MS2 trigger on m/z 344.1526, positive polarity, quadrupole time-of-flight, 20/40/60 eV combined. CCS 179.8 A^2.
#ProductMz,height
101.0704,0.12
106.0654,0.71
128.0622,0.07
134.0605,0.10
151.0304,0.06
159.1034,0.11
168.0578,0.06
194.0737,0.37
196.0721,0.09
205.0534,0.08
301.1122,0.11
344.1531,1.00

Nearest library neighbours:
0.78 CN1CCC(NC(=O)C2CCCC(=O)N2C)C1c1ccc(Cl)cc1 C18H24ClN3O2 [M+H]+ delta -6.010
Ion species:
[M+H]+
Which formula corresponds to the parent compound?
C19H22ClN3O
Report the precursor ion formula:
C19H23ClN3O+
functional_groups:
amide; tertiary amine; benzene ring; pyridine; pyrrolidine; aryl chloride
Assigned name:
N-[2-(4-chlorophenyl)-1-methylpyrrolidin-3-yl]-3-(pyridin-4-yl)propanamide
Give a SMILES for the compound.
CN1CCC(NC(=O)CCc2ccncc2)C1c1ccc(Cl)cc1
